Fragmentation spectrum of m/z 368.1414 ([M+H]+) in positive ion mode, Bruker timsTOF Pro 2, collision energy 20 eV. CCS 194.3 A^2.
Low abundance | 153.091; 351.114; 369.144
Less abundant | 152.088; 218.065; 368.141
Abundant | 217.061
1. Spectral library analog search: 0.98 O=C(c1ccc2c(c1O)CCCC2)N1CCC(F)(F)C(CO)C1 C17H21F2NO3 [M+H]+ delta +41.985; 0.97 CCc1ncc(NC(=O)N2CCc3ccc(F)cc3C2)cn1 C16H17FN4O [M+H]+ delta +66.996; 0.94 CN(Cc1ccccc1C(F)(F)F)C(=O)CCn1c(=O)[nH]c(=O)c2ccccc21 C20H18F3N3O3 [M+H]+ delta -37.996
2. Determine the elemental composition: C20H18FN3O3
3. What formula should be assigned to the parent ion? C20H19FN3O3+
4. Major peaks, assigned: 351.114 C20H16FN2O3+, 217.061 C11H9N2O3+, 152.088 C9H11FN+
5. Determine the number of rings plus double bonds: 13
6. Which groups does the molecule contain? amide, methoxy, benzene ring, pyrazole, aryl fluoride
7. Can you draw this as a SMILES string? COc1ccc(-n2cc(O)c(C(=O)NC3(c4cccc(F)c4)CC3)n2)cc1
8. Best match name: N-[1-(3-fluorophenyl)cyclopropyl]-4-hydroxy-1-(4-methoxyphenyl)-1H-pyrazole-3-carboxamide
